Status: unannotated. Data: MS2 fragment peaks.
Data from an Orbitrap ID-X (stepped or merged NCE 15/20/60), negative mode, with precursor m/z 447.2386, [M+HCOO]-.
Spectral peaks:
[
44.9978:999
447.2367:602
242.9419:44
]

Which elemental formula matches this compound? C24H34O5
Which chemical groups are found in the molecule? alcohol, steroid-type tetracycle
Can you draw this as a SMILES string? CC12CCC3C(CCC4CC(O)CCC43CO)C1(O)CCC2c1ccc(=O)oc1
Chemical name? 19-Hydroxybufalin
